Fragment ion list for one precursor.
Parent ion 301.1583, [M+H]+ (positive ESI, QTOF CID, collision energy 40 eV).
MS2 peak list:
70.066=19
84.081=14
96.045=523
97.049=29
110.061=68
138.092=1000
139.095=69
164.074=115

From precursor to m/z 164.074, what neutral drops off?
C8H11NO
Formula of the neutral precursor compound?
C14H24N2O3S
Rings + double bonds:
4
Structure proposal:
CCCc1nc(C)c(CN2CCC(CS(C)(=O)=O)C2)o1
